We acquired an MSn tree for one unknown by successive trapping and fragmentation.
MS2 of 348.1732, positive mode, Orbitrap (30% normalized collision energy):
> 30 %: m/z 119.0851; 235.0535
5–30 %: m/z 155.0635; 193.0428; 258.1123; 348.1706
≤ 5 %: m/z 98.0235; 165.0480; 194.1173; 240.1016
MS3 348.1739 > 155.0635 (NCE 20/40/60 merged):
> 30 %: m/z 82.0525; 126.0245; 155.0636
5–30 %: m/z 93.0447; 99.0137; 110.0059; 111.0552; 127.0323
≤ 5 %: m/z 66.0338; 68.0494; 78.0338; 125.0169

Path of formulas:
C18H26N3O2S+ -(C11H15NO2)-> C7H11N2S+
Fragmented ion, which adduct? [M+H]+
What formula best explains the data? C18H25N3O2S
Proposed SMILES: CCN1C(=O)C(CC(=O)NC2CCCCCC2)Sc2ncccc21
Give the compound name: N-CYCLOHEPTYL-2-{1-ETHYL-2-OXO-1H,2H,3H-PYRIDO[2,3-B][1,4]THIAZIN-3-YL}ACETAMIDE
